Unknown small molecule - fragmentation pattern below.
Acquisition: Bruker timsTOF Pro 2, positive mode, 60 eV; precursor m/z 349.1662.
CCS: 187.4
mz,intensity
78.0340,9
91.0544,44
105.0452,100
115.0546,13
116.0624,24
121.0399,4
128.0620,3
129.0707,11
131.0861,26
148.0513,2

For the [M+H]+ case the neutral comes to 349.1662 - 1.0073 = 348.1589 Da.
62 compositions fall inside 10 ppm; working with C20H20N4O2 (+0.9 ppm; RDBE 13).
Which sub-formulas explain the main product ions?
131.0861 C10H11+, loss of C10H10N4O2
129.0707 C10H9+, loss of C10H12N4O2
128.0620 C10H8+, loss of C10H13N4O2
116.0624 C9H8+, loss of C11H13N4O2
115.0546 C9H7+, loss of C11H14N4O2
91.0544 C7H7+, loss of C13H14N4O2
78.0340 C5H4N+, loss of C15H17N3O2
For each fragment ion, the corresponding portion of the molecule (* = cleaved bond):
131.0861 *C1(c2cccc(C)c2)CC1
129.0707 *C1(c2cccc(C)c2)CC1
116.0624 *c1cccc(C2(*)CC2)c1
115.0546 *c1cccc(C2(*)CC2)c1
In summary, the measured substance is c1(-c2noc(CN(C)C(=O)C3(c4cccc(C)c4)CC3)n2)cccnc1, of composition C20H20N4O2.
